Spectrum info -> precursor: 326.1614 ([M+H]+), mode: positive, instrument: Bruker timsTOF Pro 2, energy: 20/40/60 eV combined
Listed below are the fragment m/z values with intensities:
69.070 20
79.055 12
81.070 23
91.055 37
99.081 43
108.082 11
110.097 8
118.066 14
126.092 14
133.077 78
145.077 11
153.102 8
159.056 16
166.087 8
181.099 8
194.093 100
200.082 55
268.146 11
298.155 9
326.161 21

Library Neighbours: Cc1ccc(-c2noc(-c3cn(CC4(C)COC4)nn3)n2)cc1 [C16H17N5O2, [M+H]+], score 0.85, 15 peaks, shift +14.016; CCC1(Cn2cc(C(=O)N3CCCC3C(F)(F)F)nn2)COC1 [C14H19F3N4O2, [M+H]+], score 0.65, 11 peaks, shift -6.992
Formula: C17H19N5O2
Smiles: CCC1(Cn2cc(-c3nc(-c4ccc(C)cc4)no3)nn2)COC1
